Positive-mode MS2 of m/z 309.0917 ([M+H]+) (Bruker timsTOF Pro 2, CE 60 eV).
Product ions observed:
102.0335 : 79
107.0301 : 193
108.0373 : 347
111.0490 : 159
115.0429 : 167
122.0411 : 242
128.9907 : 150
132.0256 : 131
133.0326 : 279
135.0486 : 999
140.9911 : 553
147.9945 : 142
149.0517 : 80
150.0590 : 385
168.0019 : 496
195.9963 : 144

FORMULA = C14H14ClFN4O
NAME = 1-(3-chloro-2-fluorophenyl)-N-(1-methylcyclobutyl)-1H-1,2,3-triazole-4-carboxamide
SMILES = c1(-n2cc(C(=O)NC3(C)CCC3)nn2)cccc(Cl)c1F
